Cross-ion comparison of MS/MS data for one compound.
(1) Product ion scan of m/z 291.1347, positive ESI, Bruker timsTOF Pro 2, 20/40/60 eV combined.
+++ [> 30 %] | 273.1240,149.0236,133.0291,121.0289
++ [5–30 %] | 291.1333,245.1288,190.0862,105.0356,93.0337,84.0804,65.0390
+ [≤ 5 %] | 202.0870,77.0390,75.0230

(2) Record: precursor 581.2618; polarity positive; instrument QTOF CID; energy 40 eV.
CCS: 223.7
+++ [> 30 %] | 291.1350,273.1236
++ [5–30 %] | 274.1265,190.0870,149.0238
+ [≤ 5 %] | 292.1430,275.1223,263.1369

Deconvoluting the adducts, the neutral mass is 290.1274 from 291.1347 as [M+H]+; 290.1273 from 581.2618 as [2M+H]+.
From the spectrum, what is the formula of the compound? C15H18N2O4
Formula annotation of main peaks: from the [2M+H]+ precursor, 291.1350 C15H19N2O4+; 273.1236 C15H17N2O3+; 190.0870 C11H12NO2+; 149.0238 C8H5O3+
Common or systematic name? 3-(4-ethyl-3-oxo-1,4-diazepane-1-carbonyl)benzoic acid
Proposed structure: CCN1CCCN(C(=O)c2cccc(C(=O)O)c2)CC1=O
